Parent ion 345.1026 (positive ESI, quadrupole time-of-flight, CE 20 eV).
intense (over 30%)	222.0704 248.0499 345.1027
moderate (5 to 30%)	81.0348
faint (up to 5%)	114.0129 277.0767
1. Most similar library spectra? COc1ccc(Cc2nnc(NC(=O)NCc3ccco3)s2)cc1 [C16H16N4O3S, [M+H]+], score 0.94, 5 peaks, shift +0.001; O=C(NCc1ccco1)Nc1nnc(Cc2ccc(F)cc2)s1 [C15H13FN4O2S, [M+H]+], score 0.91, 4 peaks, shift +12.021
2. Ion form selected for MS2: [M+H]+
3. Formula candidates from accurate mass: C16H16N4O3S (+2.9 ppm), C14H18F2N4S2 (+3.6 ppm), C18H17ClN2O3 (+7.4 ppm); 95 CHNOPSFCl formulas within 10 ppm
4. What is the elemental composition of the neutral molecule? C16H16N4O3S
5. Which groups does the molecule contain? methoxy, urea, benzene ring, furan
6. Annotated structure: c1(NC(=O)NCc2ccco2)nnc(Cc2cccc(OC)c2)s1
